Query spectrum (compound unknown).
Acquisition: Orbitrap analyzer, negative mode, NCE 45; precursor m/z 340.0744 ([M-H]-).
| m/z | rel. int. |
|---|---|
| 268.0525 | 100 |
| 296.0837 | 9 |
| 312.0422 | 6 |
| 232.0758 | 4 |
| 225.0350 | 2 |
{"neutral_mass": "341.0819", "precursor_ion": "C19H15ClNO3-", "formula": "C19H16ClNO3", "rdbe": "12", "smiles": "O=C(O)c1c[nH]c2cc(Cl)c(-c3ccc(C4(O)CCC4)cc3)cc12"}
